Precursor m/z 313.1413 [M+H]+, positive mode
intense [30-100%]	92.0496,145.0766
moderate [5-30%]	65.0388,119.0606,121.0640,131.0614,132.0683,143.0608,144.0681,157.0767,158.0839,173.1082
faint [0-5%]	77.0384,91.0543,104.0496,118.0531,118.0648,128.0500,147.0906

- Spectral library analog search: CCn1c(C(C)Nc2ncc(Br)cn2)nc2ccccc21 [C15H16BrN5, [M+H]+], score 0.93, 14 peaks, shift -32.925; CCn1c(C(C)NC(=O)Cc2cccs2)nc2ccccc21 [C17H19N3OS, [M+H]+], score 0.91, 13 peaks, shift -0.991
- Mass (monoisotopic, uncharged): 312.1335
- Composition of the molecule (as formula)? C15H16N6O2
- Assign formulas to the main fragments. 158.0839 C10H10N2+; 157.0767 C10H9N2+; 145.0766 C9H9N2+; 132.0683 C8H8N2+; 119.0606 C7H7N2+
- Molecular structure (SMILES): CCn1c(C(C)Nc2ncc([N+](=O)[O-])cn2)nc2ccccc21
- Instrument: Bruker timsTOF Pro 2
- Energy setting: 60 eV
- CCS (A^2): 173.6
